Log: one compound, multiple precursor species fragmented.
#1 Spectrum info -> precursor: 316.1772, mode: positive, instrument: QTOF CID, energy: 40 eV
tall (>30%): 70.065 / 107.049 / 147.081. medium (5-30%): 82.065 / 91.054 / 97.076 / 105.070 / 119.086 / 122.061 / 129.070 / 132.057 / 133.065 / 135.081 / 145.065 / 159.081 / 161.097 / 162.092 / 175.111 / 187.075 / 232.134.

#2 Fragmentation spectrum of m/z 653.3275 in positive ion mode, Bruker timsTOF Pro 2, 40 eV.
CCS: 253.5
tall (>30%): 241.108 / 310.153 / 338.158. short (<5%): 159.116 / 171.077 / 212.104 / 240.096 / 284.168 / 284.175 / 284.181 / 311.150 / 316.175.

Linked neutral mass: 315.1699 from 316.1772 as [M+H]+; 315.1691 from 653.3275 as [2M+Na]+
1. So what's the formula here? C16H21N5O2
2. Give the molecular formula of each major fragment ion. from the [2M+Na]+ precursor, 338.158 C16H21N5NaO2+; 241.108 C13H13N4O+; 212.104 C12H15NNaO+
3. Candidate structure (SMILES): CCOc1ccc(C2CCCN2C(=O)Cn2nnnc2C)cc1
4. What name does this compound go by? 1-[2-(4-ethoxyphenyl)pyrrolidin-1-yl]-2-(5-methyl-1H-1,2,3,4-tetrazol-1-yl)ethan-1-one
